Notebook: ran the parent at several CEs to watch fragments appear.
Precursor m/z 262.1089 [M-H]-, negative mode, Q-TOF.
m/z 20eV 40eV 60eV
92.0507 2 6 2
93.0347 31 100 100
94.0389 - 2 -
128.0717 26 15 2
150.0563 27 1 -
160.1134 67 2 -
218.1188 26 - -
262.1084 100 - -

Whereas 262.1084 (C14H16NO4-) is the most intense fragment under gentle conditions, 93.0347 (C6H5O-) prevails under harsh ones.
Question: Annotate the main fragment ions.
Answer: 218.1188 C13H16NO2-; 160.1134 C11H14N-; 150.0563 C8H8NO2-; 128.0717 C6H10NO2-; 93.0347 C6H5O-
Question: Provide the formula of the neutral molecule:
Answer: C14H17NO4
Question: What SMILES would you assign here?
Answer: O=C(O)C1CCCN(C(=O)COc2ccccc2)C1
